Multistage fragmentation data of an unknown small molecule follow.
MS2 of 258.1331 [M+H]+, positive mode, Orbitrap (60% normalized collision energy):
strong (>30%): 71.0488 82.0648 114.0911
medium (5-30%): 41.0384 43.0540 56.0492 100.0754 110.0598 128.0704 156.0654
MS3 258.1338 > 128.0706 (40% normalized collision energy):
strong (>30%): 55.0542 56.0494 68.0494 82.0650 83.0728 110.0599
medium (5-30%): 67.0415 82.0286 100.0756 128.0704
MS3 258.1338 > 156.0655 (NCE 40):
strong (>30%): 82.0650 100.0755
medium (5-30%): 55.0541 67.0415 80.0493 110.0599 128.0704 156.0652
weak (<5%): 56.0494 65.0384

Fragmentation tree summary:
C12H20NO5+ -(C6H10O3)-> C6H10NO2+
C12H20NO5+ -(C5H10O2)-> C7H10NO3+
Q: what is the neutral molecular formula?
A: C12H19NO5
Q: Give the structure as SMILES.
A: COCC1(C(=O)O)CCCN1C(=O)C1CCCO1
